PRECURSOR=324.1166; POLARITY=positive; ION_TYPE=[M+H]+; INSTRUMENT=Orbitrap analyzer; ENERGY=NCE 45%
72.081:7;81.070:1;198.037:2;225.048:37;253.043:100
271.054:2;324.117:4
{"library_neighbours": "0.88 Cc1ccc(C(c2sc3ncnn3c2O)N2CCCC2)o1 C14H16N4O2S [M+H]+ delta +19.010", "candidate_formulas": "C18H17N3OS (+0.3 ppm), C9H18ClN7O4 (-4.8 ppm), C16H22NO2PS (-4.8 ppm); 25 CHNOPSFCl formulas within 5 ppm", "formula": "C18H17N3OS", "groups": "amide, benzene ring, pyridine, pyrrolidine, thiophene", "smiles": "Nc1c(C(=O)N2CCCC2)sc2nc(-c3ccccc3)ccc12"}
